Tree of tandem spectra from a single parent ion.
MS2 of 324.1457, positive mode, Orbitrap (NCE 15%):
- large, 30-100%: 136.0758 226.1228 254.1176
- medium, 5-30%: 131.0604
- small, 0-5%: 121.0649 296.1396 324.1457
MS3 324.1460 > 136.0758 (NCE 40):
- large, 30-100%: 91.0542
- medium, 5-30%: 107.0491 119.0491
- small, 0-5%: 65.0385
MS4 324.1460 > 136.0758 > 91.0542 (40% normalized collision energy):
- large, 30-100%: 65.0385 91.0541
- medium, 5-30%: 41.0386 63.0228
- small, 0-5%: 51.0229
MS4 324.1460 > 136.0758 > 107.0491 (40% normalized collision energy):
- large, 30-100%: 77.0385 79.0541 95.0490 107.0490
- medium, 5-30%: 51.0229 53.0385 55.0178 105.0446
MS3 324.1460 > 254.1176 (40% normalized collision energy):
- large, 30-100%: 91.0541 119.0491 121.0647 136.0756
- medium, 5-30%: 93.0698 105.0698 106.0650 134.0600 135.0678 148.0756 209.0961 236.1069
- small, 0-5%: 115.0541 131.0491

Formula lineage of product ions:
C17H18N5O2+ -(C9H8N4O)-> C8H10NO+ -(CH3NO)-> C7H7+
C17H18N5O2+ -(C9H8N4O)-> C8H10NO+ -(CH3N)-> C7H7O+
C17H18N5O2+ -(CH2N4)-> C16H16NO2+
1. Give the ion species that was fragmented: [M+H]+
2. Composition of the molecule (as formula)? C17H17N5O2
3. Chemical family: Benzene and substituted derivatives / Phenylacetamides
4. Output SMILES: O=C(NCCc1ccc(O)cc1)C(c1ccccc1)n1cnnn1
